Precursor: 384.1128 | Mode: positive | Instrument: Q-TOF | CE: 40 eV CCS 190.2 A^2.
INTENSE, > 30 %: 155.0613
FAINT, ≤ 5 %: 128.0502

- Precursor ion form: [M+H]+
- What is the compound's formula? C18H17N5O3S
- Can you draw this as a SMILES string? CS(=O)(=O)N1CCc2c(ncn(Cc3cn4ccccc4c3C#N)c2=O)C1
